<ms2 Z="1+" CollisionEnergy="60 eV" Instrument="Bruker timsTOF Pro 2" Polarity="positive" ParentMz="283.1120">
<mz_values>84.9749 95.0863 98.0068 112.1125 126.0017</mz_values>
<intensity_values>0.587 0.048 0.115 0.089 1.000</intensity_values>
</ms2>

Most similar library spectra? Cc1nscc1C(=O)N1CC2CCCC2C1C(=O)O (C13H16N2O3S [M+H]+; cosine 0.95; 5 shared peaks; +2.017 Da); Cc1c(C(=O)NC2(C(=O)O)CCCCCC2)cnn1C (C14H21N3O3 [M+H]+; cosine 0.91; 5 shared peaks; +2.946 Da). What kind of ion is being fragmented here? [M+H]+. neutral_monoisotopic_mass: 282.1038. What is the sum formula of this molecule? C13H18N2O3S. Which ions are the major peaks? 126.0017 C5H4NOS+; 112.1125 C7H14N+; 98.0068 C4H4NS+; 95.0863 C7H11+. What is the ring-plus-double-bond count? 6. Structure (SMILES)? c1(C(=O)NC2(C(=O)O)CCCCCC2)csnc1C.
